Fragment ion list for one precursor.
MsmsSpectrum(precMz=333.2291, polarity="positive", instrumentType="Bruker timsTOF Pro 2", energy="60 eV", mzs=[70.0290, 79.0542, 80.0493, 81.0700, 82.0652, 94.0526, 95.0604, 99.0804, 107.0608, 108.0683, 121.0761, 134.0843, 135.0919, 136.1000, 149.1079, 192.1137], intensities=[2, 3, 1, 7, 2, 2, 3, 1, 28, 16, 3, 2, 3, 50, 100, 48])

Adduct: [M+H]+
Formula: C18H28N4O2
Smiles: O=C(NCCc1cn2c(n1)CCCC2)N1CCOC2(CCCC2)C1
